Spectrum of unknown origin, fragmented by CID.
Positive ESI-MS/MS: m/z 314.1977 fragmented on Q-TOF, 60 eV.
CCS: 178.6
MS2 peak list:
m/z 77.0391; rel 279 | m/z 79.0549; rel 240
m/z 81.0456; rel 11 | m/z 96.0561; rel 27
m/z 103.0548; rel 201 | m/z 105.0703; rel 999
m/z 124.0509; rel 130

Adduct [M+H]+ -> M = 314.1977 - 1.0073 = 313.1904 Da
Only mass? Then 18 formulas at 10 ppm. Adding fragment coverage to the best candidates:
C17H23N5O +0.5 ppm, 100%
C14H24FN5O2 -3.1 ppm, 100%
C15H28N3O2P -4.8 ppm, 100%
C17H28FNOS +9.1 ppm, 93%
Tied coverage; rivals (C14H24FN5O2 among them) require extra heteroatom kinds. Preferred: C17H23N5O, +0.5 ppm, RDBE 9.
Assign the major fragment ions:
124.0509 C5H6N3O+, loss of C12H18N2
105.0703 C8H9+, loss of C9H15N5O
103.0548 C8H7+, loss of C9H17N5O
79.0549 C6H7+, loss of C11H17N5O
77.0391 C6H5+, loss of C11H19N5O; phenyl
Proposed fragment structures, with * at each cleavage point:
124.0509 *C(=O)Nc1ccnn1C
105.0703 *Cc1ccccc1C
103.0548 *Cc1ccccc1C
79.0549 *c1ccccc1*
With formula C17H23N5O, the structure that explains the spectrum is c1ccc(CN2CCN(C(=O)Nc3ccnn3C)CC2)c(C)c1.
